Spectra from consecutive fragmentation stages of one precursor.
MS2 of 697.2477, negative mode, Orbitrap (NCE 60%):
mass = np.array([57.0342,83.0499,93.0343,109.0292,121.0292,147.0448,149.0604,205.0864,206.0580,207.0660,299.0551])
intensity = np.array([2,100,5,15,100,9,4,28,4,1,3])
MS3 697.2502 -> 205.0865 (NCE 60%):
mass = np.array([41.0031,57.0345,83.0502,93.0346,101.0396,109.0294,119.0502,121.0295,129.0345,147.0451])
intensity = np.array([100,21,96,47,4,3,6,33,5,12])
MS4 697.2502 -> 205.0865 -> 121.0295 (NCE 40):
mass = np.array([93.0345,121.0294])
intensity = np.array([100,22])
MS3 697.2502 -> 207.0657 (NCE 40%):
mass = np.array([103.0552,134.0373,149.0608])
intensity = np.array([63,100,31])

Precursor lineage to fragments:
C36H41O14- -(C24H28O11)-> C12H13O3- -(C5H8O)-> C7H5O2-
C36H41O14- -(C25H30O10)-> C11H11O4-
Question: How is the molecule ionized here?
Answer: [M-H]-
Question: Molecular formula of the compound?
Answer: C36H42O14
Question: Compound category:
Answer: Linear diarylheptanoids
Question: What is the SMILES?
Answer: COc1ccc(C=CC(=O)OCC2OC(OC(CCc3ccc(O)c(O)c3)CC(=O)CCc3ccc(O)c(O)c3)C(O)C(O)C2O)cc1OC
